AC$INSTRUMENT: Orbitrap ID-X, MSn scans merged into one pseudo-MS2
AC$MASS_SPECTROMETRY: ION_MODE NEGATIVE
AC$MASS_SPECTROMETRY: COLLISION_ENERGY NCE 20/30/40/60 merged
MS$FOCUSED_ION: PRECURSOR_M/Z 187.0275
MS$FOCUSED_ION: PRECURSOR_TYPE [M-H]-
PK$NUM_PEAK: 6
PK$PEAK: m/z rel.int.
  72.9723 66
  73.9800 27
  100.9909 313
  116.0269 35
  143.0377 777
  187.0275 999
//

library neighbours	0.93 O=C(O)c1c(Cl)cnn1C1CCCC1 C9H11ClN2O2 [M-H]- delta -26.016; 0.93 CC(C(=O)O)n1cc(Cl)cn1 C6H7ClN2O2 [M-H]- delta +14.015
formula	C7H9ClN2O2
fragments	143.0377 C6H8ClN2-; 100.9909 C3H2ClN2-
smiles	CCC(C(=O)O)n1cc(Cl)cn1
name	2-(4-chloro-1H-pyrazol-1-yl)butanoic acid
